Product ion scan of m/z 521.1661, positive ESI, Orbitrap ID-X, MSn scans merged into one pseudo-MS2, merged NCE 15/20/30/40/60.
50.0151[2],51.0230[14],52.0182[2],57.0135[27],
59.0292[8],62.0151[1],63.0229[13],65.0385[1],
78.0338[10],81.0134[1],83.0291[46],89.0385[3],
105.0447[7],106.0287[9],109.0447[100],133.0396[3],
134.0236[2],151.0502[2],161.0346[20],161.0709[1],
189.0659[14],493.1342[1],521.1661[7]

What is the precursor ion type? [M+H]+. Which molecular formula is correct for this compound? C27H25FN4O4S. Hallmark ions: 109.0447 = fluorobenzyl. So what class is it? Benzoic acids and derivatives. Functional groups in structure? ester; thioether; benzene ring; pyrimidine; aryl fluoride. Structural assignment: CCOC(=O)c1ccc(-n2cc(Cc3cnc(OCC)nc3)c(=O)nc2SCc2ccc(F)cc2)cc1.
